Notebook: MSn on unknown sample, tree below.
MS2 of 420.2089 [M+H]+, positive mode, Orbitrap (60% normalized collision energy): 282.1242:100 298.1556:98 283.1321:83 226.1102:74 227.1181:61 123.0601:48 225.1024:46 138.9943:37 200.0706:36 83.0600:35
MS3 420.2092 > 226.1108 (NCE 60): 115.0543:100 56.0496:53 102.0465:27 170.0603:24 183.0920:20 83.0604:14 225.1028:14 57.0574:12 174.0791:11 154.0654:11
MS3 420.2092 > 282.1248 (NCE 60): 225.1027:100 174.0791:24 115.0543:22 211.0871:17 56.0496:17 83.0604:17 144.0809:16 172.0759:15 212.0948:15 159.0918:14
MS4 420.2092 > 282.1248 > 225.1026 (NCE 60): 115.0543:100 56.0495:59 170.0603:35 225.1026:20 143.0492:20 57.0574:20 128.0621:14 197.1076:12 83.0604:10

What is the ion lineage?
C25H27FN3O2+ -(C9H11F)-> C16H16N3O2+ -(C2H3NO)-> C14H13N2O+
formula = C25H26FN3O2
class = Azoles / Imidazoles
smiles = COc1cc(C=C2CCCN(C(C)c3ccc(F)cc3)C2=O)ccc1-n1cnc(C)c1
